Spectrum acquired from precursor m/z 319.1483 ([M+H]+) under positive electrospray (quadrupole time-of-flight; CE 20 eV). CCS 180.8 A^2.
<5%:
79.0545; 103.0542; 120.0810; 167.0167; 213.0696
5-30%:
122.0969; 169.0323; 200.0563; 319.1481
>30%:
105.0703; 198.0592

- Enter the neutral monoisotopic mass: 318.1402
- Elemental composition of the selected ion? C17H23N2O2S+
- Label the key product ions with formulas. 198.0592 C9H12NO2S+; 122.0969 C8H12N+; 105.0703 C8H9+
- How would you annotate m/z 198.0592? C9H12NO2S+
- What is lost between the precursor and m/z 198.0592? C8H11N
- Predicted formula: C17H22N2O2S
- Equivalents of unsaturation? 8
- Key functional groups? secondary amine; sulfonamide; benzene ring
- Propose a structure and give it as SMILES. CNS(=O)(=O)c1cccc(C(C)NCc2cccc(C)c2)c1
